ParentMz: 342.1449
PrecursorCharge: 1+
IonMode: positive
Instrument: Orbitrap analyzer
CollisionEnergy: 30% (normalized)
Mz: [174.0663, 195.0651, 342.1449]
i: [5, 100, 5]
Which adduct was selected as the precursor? [M+H]+
Possible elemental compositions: C18H19N3O4 (+0.2 ppm), C18H25ClFNS (-1.2 ppm), C10H23N5O6S (+2.1 ppm); 28 CHNOPSFCl formulas within 5 ppm
Formula: C18H19N3O4
Proposed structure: COc1cc(C(=O)Nc2nc3ccccc3n2C)cc(OC)c1OC
